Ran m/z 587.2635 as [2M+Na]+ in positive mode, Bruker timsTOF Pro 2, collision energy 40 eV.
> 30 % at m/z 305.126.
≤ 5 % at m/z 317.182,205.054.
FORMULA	C17H18N2O2
FRAGMENTS	305.126 C17H18N2NaO2+
